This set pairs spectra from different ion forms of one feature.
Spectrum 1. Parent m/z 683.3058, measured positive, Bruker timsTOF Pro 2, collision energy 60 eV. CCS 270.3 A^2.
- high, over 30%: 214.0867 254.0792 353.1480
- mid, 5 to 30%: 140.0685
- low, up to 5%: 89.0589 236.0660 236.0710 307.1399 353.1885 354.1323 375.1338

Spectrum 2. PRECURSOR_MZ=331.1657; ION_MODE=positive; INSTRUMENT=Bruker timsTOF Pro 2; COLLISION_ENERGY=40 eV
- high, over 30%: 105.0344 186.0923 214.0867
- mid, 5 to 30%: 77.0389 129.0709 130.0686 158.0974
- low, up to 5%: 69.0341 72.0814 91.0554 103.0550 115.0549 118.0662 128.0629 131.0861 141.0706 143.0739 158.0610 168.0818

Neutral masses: 330.1583 from 683.3058 as [2M+Na]+, 330.1584 from 331.1657 as [M+H]+.
FORMULA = C18H22N2O4
FRAGMENTS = from the [2M+Na]+ precursor, 353.1480 C18H22N2NaO4+; 214.0867 C13H12NO2+; 140.0685 C5H11NNaO2+
SMILES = CC(C)C(NC(=O)CCCc1ncc(-c2ccccc2)o1)C(=O)O
